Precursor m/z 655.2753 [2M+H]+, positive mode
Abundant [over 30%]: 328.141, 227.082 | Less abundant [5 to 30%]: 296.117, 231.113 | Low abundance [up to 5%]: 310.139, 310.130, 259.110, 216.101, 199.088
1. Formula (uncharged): C16H17N5O3
2. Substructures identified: ester, amide, methoxy, benzene ring, indole
3. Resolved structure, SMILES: COC(=O)c1c(NC(=O)C(C)n2cncn2)c2ccccc2n1C
4. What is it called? methyl 1-methyl-3-[2-(1H-1,2,4-triazol-1-yl)propanamido]-1H-indole-2-carboxylate
5. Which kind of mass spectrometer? Bruker timsTOF Pro 2
6. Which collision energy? 40 eV
7. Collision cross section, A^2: 245.4
